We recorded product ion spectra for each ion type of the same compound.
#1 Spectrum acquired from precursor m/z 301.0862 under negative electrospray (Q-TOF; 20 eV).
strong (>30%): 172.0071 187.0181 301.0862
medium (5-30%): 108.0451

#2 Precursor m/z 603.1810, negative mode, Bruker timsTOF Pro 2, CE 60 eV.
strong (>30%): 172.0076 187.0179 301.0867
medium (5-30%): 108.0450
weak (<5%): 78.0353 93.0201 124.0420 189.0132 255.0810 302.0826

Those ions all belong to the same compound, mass 302.0935 from 301.0862 as [M-H]-, 302.0941 from 603.1810 as [2M-H]-.
Formula: C12H18N2O5S
Fragments: from the [2M-H]- precursor, 301.0867 C12H17N2O5S-, 187.0179 C6H7N2O3S-, 172.0076 C6H6NO3S-, 108.0450 C6H6NO-
Smiles: COc1cncc(S(=O)(=O)NC(CC(C)C)C(=O)O)c1
